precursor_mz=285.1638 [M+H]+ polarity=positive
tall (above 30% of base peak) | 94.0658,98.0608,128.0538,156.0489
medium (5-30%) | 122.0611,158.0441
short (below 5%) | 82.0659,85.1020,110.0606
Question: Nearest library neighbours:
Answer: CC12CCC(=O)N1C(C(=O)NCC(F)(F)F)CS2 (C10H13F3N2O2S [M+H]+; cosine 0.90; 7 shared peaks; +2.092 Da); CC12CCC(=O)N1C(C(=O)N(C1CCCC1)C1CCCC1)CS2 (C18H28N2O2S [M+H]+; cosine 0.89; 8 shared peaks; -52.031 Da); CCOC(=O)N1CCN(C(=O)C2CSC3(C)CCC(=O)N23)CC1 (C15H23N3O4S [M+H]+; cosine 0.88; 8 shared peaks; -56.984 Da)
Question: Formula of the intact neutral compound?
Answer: C14H24N2O2S
Question: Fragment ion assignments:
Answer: 156.0489 C7H10NOS+; 128.0538 C6H10NS+; 122.0611 C7H8NO+; 110.0606 C6H8NO+; 98.0608 C5H8NO+; 94.0658 C6H8N+
Question: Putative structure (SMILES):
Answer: CCC(C)(CC)NC(=O)C1CSC2(C)CCC(=O)N12
Question: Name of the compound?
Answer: 7a-methyl-N-(3-methylpentan-3-yl)-5-oxo-hexahydropyrrolo[2,1-b][1,3]thiazole-3-carboxamide
Question: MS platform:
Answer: Bruker timsTOF Pro 2
Question: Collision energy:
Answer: 40 eV
Question: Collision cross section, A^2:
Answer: 165.6
